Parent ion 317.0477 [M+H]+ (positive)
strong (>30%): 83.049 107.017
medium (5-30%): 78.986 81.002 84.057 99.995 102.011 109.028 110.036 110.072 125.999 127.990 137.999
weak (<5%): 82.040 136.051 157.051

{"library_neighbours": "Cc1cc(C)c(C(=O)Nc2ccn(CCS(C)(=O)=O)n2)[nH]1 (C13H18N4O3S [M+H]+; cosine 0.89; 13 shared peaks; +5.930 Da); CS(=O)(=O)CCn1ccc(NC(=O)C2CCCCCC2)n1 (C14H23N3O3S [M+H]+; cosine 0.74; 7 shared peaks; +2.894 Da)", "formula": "C11H13ClN4O3S", "fragments": "127.990 C5H3ClNO+, 107.017 C3H7O2S+, 99.995 C4H3ClN+, 84.057 C3H6N3+, 81.002 CH5O2S+", "smiles": "CS(=O)(=O)CCn1ccc(NC(=O)c2cc(Cl)c[nH]2)n1", "instrument": "Bruker timsTOF Pro 2", "collision_energy": "60 eV", "ccs": "172.1"}
